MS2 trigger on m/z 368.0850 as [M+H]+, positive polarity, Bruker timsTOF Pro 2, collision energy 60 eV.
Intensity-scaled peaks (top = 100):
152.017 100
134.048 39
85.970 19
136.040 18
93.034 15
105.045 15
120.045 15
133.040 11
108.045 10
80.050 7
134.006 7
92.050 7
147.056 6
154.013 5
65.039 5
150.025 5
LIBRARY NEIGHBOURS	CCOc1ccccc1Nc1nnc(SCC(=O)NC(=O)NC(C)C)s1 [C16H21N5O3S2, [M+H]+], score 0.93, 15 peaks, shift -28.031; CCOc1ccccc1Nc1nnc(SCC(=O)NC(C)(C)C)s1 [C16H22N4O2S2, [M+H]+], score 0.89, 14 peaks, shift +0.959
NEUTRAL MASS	367.0773
FORMULA	C14H17N5O3S2
SMILES	CCOc1ccccc1Nc1nnc(SCC(=O)NC(=O)NC)s1
